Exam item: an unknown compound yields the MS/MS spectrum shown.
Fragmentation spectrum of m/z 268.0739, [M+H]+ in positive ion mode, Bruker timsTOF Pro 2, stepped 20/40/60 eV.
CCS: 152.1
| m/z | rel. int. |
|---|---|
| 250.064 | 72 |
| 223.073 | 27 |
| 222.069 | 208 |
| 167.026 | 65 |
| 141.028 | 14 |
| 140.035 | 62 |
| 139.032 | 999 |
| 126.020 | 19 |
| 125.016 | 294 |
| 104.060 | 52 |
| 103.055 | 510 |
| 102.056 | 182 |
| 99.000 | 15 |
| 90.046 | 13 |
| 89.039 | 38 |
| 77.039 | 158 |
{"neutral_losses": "H2O (water) to 250.064; CH2O2 (formic acid (or H2O + CO)) to 222.069", "formula": "C13H14ClNO3", "smiles": "O=C(CCc1ccccc1Cl)NC1(C(=O)O)CC1"}
